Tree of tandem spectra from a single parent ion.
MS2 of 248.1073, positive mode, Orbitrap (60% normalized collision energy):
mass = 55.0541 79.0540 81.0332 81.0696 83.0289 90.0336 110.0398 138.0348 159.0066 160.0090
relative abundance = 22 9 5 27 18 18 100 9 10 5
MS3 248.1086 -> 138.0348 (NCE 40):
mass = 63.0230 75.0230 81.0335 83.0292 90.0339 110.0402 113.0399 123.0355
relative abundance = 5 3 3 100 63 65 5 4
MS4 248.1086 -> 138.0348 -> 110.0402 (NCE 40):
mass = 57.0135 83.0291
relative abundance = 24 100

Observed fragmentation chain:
C14H15FNO2+ -(C7H10O)-> C7H5FNO+ -(CO)-> C6H5FN+
Question: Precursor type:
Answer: [M+H-H2O]+
Question: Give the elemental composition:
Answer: C14H16FNO3
Question: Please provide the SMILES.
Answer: C1CCCC(C(=O)O)C1C(=O)Nc1ccccc1F
Question: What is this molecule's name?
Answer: 2-[(2-fluorophenyl)carbamoyl]cyclohexane-1-carboxylic acid
